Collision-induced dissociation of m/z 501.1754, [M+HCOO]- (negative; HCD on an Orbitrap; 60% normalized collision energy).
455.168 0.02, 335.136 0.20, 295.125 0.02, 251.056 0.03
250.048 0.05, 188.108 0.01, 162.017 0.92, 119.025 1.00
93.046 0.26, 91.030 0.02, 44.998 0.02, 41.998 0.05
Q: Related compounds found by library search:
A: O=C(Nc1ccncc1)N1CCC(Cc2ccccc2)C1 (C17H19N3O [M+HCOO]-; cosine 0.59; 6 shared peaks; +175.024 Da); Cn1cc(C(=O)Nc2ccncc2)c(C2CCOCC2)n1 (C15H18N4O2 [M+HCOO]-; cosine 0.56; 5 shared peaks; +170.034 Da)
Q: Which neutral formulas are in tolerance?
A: C24H23F3N4O2 (-0.2 ppm), C25H28O8 (-2.7 ppm), C15H31F3N2O8S (+4.1 ppm); 117 CHNOPSFCl formulas within 5 ppm
Q: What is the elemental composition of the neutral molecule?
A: C24H23F3N4O2
Q: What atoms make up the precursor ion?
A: C25H24F3N4O4-
Q: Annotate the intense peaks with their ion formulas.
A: 162.017 C6H3F3NO-; 119.025 C6H3N2O-; 93.046 C5H5N2-
Q: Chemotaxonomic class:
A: Piperidines / Benzylpiperidines
Q: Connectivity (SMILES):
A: O=C(Nc1cccnc1)N1CCC(Cc2cccc(Oc3ccc(C(F)(F)F)cn3)c2)CC1
